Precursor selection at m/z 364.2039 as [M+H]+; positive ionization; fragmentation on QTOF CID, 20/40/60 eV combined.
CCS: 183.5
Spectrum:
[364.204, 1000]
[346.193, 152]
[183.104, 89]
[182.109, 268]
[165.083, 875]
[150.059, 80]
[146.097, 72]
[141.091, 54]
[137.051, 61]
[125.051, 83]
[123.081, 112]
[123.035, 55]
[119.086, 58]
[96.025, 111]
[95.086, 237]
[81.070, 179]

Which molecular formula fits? C19H26FN3O3. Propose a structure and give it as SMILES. O=C(O)CC1(CC(=O)NC2CCN(c3ncccc3F)C2)CCCCC1.
